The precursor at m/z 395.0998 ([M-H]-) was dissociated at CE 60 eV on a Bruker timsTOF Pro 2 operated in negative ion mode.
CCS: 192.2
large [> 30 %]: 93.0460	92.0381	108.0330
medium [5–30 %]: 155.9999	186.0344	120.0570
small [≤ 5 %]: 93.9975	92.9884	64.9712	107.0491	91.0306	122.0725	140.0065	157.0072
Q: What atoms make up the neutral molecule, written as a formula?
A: C17H18F2N4O3S
Q: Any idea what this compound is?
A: 3-{[1-(2,4-difluorophenyl)cyclopropyl]methyl}-1-[5-(methylsulfamoyl)pyridin-2-yl]urea
Q: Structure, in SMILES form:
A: O=S(=O)(NC)c1ccc(NC(=O)NCC2(c3ccc(F)cc3F)CC2)nc1
